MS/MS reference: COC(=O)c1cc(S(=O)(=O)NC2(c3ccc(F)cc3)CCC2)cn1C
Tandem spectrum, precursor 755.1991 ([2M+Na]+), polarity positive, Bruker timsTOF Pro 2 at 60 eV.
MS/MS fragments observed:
strong (>30%): 241.0260 149.0760
medium (5-30%): 121.0441 249.1252
weak (<5%): 140.0699
CCS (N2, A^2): 263.8
